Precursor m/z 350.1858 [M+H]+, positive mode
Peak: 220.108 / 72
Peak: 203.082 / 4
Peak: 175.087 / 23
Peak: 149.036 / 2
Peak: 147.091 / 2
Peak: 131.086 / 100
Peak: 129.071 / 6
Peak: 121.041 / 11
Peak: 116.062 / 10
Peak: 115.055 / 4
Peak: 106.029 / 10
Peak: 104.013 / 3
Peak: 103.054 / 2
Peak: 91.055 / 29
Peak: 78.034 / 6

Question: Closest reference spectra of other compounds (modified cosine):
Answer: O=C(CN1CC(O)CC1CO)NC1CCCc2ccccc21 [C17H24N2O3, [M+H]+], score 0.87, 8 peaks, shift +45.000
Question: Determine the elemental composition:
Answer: C21H23N3O2
Question: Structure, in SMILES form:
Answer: C1CCC(NC(=O)c2cccc(C(=O)N3CCCC3)n2)c2ccccc21
Question: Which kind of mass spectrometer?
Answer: Bruker timsTOF Pro 2
Question: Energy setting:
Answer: stepped 20/40/60 eV
Question: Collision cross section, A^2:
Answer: 259.3
